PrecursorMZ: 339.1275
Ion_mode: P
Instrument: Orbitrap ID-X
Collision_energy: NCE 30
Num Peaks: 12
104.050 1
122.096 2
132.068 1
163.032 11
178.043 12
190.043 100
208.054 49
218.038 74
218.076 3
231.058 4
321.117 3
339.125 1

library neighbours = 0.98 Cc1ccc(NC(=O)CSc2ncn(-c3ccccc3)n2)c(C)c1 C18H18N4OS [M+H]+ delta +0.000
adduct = [M+H]+
candidate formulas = C18H18N4OS (+0.3 ppm), C13H22O10 (-3.2 ppm), C14H24Cl2F4 (+3.3 ppm); 37 CHNOPSFCl formulas within 5 ppm
formula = C18H18N4OS
neutral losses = H2O (water) to 321.117
rdbe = 12
smiles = CCc1cccc(NC(=O)CSc2ncnn2-c2ccccc2)c1
